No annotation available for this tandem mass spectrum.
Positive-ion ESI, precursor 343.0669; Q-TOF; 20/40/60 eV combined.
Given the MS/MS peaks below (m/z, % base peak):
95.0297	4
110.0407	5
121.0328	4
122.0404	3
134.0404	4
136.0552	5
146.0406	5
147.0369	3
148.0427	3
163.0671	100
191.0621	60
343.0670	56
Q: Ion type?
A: [M+H]+
Q: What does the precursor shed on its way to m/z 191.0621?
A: C6H4N2OS
Q: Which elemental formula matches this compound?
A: C16H11FN4O2S
Q: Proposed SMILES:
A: Cn1c(=O)c(Cn2cnc3ccsc3c2=O)nc2cc(F)ccc21
Q: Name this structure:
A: 6-fluoro-1-methyl-3-({4-oxo-3H,4H-thieno[3,2-d]pyrimidin-3-yl}methyl)-1,2-dihydroquinoxalin-2-one
